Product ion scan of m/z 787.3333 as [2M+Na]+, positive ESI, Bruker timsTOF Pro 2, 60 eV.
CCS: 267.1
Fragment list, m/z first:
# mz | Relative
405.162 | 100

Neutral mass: 382.1726
Composition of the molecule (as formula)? C19H27FN2O3S
